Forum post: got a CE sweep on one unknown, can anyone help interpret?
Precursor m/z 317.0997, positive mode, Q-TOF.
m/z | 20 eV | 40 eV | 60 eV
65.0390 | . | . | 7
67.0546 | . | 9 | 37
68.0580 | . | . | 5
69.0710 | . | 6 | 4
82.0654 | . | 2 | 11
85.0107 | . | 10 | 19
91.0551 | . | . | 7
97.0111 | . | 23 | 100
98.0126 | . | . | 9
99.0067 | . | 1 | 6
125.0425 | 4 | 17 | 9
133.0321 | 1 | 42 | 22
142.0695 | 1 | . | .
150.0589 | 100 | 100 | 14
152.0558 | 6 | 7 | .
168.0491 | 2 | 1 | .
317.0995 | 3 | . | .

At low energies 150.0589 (C5H12NO2S+) dominates the spectrum; 97.0111 (C5H5S+) does so at high energies.
Anyone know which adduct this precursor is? [M+H]+
Give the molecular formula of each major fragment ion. 150.0589 C5H12NO2S+, 133.0321 C5H9O2S+, 125.0425 C7H9S+, 97.0111 C5H5S+, 85.0107 C4H5S+, 82.0654 C5H8N+, 67.0546 C5H7+
Assigned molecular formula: C13H20N2O3S2
Record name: 3-[(1,1-dioxo-1lambda6-thiolan-2-yl)methyl]-1-[2-(thiophen-2-yl)propyl]urea
SMILES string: CC(CNC(=O)NCC1CCCS1(=O)=O)c1cccs1
